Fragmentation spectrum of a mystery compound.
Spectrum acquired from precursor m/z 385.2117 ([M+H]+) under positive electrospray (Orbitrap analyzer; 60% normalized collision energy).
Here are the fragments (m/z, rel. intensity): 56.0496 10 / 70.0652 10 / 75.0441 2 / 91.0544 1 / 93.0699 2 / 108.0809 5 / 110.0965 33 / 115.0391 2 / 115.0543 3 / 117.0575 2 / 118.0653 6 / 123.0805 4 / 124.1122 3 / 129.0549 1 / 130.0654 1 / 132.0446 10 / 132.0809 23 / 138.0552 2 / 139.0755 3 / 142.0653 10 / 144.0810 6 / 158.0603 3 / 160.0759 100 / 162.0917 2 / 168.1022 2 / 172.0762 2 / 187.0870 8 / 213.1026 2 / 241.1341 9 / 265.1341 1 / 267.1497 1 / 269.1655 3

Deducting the [M+H]+ adduct from the precursor gives 385.2117 - 1.0073 = 384.2044 Da.
Within 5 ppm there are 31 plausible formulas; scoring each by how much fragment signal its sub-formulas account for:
C22H28N2O4 -1.3 ppm, 100%
C16H29N6O3P +1.4 ppm, 96%
C15H25FN8O3 +2.8 ppm, 96%
C15H28N8O2S -3.0 ppm, 93%
Fragment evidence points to C22H28N2O4; deviation -1.3 ppm, 10 rings plus double bonds.
The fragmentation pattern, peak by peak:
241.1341 C15H17N2O+, loss of C7H12O3
187.0870 C11H11N2O+, loss of C11H18O3
160.0759 C10H10NO+, loss of C12H19NO3
142.0653 C10H8N+, loss of C12H21NO4
132.0809 C9H10N+, loss of C13H19NO4
132.0446 C8H6NO+, loss of C14H23NO3
110.0965 C7H12N+, loss of C15H17NO4
70.0652 C4H8N+, loss of C18H21NO4; pyrrolinium (proline/pyrrolidine immonium)
56.0496 C3H6N+, loss of C19H23NO4
Fragments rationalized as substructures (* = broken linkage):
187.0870 *C1N(*)CCC12C(=O)Nc1ccccc12
160.0759 *CCC1(*)C(=O)Nc2ccccc21
132.0446 *C1(*)C(=O)Nc2ccccc21
Which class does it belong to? Indolizidines
Typical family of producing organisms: Rubiaceae
Answer: C22H28N2O4, CCC1CN2CCC3(C(=O)Nc4ccccc43)C2CC1C(=COC)C(=O)OC
